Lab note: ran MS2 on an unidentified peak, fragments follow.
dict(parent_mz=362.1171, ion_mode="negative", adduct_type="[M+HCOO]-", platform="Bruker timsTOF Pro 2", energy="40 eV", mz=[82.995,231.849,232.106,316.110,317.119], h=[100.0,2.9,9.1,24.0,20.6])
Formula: C16H19N3O2S
Groups: amide; piperidine; thiophene
Smiles: Cn1ccc(C(=O)N2CCC(NC(=O)c3ccsc3)CC2)c1
